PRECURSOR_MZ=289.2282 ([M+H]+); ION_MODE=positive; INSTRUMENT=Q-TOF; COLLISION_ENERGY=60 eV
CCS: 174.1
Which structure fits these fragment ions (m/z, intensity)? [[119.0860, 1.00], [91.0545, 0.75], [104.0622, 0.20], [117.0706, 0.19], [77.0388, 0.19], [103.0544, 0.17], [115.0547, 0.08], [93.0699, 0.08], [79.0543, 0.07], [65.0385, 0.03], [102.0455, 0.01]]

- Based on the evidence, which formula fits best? C18H28N2O
- Canonical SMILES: c1(CNC(CC(N)=O)C2CCCCC2)ccc(C)cc1C
